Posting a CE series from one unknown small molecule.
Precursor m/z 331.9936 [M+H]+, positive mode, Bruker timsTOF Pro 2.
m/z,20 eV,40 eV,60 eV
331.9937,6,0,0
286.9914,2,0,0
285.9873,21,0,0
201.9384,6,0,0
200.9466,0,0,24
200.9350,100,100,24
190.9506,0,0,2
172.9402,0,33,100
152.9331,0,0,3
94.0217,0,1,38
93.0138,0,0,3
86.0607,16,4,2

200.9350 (C7H3BrFO+) rules the low-energy spectrum, and 172.9402 (C6H3BrF+) rules the high-energy one.
{"fragments": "285.9873 C11H10BrFNO2+; 200.9350 C7H3BrFO+; 172.9402 C6H3BrF+; 94.0217 C6H3F+; 86.0607 C4H8NO+", "formula": "C12H11BrFNO4", "smiles": "O=C(O)C1COCCN1C(=O)c1ccc(Br)c(F)c1"}
